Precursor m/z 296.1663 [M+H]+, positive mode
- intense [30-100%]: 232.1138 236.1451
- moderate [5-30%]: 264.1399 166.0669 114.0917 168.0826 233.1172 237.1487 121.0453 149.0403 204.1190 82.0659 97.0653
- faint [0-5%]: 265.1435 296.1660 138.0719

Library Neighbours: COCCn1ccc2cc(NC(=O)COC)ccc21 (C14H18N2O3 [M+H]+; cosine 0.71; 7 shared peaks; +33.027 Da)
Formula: C16H22FNO3
Rdbe: 6
Smiles: COC1CCCC1NC(=O)C(C)(OC)c1ccccc1F
Name: 2-(2-fluorophenyl)-2-methoxy-N-(2-methoxycyclopentyl)propanamide
Instrument: Bruker timsTOF Pro 2
Collision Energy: 20 eV
Ccs: 164.9
